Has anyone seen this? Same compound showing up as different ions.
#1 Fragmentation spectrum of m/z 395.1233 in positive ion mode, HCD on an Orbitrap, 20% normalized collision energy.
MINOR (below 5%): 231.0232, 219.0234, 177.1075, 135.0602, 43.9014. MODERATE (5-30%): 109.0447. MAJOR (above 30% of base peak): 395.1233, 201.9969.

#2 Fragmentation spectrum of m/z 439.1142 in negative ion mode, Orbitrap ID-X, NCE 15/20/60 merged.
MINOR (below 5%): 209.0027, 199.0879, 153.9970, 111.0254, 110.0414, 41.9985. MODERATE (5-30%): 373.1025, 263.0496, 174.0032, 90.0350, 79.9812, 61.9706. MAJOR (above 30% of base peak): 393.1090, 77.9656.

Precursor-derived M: 394.1160 from 395.1233 as [M+H]+; 394.1160 from 439.1142 as [M+HCOO]-.
Formula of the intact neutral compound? C19H20F2N2O3S. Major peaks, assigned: from the [M+H]+ precursor, 231.0232 C8H8FN2O3S+; 219.0234 C7H8FN2O3S+; 201.9969 C7H5FNO3S+; 109.0447 C7H6F+. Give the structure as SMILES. NS(=O)(=O)c1cc(C(=O)N2CCCCC2Cc2ccc(F)cc2)ccc1F.
